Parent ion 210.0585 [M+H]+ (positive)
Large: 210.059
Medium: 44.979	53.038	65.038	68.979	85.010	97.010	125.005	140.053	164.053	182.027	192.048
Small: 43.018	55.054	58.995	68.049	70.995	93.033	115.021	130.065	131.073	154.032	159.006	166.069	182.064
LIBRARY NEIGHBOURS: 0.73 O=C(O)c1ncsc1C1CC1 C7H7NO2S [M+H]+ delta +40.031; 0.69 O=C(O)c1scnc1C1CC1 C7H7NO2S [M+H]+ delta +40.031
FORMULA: C10H11NO2S
FRAGMENTS: 192.048 C10H10NOS+, 182.027 C8H8NO2S+, 164.053 C9H10NS+
SMILES: O=C(O)c1sc(C2CC2)nc1C1CC1
INSTRUMENT: Orbitrap ID-X
COLLISION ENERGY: stepped or merged NCE 20/30/60
